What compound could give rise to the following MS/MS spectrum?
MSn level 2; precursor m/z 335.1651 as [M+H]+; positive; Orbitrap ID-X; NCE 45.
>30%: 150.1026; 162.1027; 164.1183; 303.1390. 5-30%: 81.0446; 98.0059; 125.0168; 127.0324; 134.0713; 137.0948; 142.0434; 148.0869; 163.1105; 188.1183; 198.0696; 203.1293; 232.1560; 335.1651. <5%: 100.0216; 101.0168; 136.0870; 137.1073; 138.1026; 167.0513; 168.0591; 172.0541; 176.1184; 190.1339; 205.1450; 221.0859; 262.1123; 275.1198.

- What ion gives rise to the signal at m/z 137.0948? C7H11N3+
- What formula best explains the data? C15H22N6OS
- What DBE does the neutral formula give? 8
- Structure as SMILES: CCc1c(C)ncnc1N1CCN(c2nc(COC)ns2)CC1
